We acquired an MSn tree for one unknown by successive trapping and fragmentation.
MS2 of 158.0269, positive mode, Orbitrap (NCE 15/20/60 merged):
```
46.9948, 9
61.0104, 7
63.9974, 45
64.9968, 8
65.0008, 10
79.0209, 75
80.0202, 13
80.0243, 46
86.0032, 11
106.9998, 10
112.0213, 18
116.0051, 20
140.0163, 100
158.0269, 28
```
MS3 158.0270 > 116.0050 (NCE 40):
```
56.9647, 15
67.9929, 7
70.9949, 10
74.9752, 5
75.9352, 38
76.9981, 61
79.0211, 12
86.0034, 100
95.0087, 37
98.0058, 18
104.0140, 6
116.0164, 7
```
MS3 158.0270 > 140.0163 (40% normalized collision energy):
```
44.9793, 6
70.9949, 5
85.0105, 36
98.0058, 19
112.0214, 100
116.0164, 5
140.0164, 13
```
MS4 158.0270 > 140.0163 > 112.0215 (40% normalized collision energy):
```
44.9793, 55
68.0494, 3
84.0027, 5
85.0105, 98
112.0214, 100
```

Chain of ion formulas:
C6H8NO2S+ -(H2O)-> C6H6NOS+ -(CO)-> C5H6NS+
Question: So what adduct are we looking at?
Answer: [M+H]+
Question: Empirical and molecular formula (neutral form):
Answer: C6H7NO2S
Question: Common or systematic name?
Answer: 3-(1,3-thiazol-4-yl)propanoic acid
Question: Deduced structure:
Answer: O=C(O)CCc1cscn1
